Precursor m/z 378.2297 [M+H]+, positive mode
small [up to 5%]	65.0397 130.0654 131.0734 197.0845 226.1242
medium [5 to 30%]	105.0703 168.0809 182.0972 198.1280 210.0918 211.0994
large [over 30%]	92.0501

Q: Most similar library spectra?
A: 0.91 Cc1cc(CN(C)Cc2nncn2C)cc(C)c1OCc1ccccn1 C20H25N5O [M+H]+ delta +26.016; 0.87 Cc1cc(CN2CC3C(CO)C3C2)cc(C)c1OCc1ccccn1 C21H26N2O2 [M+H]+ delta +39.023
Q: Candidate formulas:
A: C22H27N5O (+2.3 ppm), C11H29F2N7O5 (+6.9 ppm), C16H32ClN5O3 (+8.1 ppm); 32 CHNOPSFCl formulas within 10 ppm
Q: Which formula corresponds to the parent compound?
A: C22H27N5O
Q: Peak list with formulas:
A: 210.0918 C14H12NO+, 198.1280 C14H16N+, 182.0972 C13H12N+, 168.0809 C12H10N+, 131.0734 C9H9N+, 130.0654 C9H8N+, 105.0703 C8H9+, 92.0501 C6H6N+
Q: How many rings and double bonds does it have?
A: 12
Q: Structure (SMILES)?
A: n1cnn(C2CCCN(Cc3cc(C)c(OCc4ccccn4)c(C)c3)C2)c1
Q: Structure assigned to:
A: 2-[(2,6-dimethyl-4-{[3-(1H-1,2,4-triazol-1-yl)piperidin-1-yl]methyl}phenoxy)methyl]pyridine
Q: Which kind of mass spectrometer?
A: Bruker timsTOF Pro 2
Q: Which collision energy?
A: 60 eV
Q: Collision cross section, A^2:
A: 184.1
